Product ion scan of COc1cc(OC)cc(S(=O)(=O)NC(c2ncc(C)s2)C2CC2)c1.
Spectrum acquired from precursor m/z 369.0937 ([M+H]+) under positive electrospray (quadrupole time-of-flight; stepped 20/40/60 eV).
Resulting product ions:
152.054 / 100 C8H10NS+; 150.038 / 28 C8H8NS+; 137.030 / 26 C7H7NS+; 112.022 / 6 C5H6NS+; 154.050 / 6
